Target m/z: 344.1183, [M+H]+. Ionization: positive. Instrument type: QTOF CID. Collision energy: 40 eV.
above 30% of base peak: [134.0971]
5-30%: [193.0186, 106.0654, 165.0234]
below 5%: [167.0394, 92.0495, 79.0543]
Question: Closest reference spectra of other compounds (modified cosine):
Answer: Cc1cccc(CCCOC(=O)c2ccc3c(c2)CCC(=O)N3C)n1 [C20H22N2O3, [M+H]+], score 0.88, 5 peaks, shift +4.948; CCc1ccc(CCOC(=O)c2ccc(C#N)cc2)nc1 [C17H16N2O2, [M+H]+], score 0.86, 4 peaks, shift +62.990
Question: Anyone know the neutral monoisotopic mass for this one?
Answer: 343.1103
Question: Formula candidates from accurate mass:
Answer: C16H17N5O2S (+2.1 ppm), C8H18F5N5O2S (+2.6 ppm), C16H22FNO2S2 (+10.0 ppm); 73 CHNOPSFCl formulas within 10 ppm
Question: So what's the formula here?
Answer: C16H17N5O2S
Question: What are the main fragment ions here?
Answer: 193.0186 C7H5N4OS+; 134.0971 C9H12N+; 106.0654 C7H8N+
Question: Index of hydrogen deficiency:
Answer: 11
Question: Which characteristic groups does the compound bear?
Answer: ester, pyridine, thiazole
Question: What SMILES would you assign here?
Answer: Cc1cccc(CCCOC(=O)c2sc(-c3nnc[nH]3)nc2C)n1
Question: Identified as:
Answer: 3-(6-methylpyridin-2-yl)propyl 4-methyl-2-(4H-1,2,4-triazol-3-yl)-1,3-thiazole-5-carboxylate
